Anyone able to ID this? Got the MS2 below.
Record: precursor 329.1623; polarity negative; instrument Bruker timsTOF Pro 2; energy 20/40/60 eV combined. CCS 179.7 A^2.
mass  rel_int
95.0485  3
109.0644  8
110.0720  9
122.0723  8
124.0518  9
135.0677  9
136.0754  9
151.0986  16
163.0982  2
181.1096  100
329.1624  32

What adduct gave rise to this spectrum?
[M-H]-
Empirical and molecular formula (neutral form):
C17H22N4O3
Candidate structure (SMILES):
CCc1n[nH]c(C2CN(C(=O)C(OC)c3ccccc3)CCO2)n1
